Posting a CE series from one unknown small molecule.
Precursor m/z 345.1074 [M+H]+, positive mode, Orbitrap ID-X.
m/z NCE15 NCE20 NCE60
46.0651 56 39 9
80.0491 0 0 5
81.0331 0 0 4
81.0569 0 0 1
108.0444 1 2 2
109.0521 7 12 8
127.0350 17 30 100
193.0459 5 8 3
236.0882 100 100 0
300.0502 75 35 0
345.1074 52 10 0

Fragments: 300.0502 C13H12F2NO3S+; 127.0350 C7H5F2+; 109.0521 C6H7NO+; 46.0651 C2H8N+
Formula: C15H18F2N2O3S
Smiles: CN(C)C(CNS(=O)(=O)Cc1cc(F)ccc1F)c1ccco1
